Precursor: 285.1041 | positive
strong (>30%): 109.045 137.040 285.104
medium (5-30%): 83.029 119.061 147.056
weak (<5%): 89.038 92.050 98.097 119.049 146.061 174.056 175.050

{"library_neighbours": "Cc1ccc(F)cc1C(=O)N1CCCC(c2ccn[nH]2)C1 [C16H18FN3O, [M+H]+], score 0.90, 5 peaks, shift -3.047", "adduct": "[M+H]+", "candidate_formulas": "C10H21ClN2O3S (+2.4 ppm), C16H13FN2O2 (+2.5 ppm), C16H16N2OS (-5.3 ppm), C10H15F3N2O4 (-5.5 ppm), C8H18ClFN6S (-6.3 ppm); 30 CHNOPSFCl formulas within 10 ppm", "formula": "C16H13FN2O2", "fragments": "147.056 C8H7N2O+, 137.040 C8H6FO+, 109.045 C7H6F+", "groups": "amide; lactam; benzene ring; aryl fluoride", "smiles": "Cc1ccc(C(=O)Nc2ccc3c(c2)CC(=O)N3)cc1F", "instrument": "Bruker timsTOF Pro 2", "collision_energy": "20/40/60 eV combined", "ccs": "169.2"}
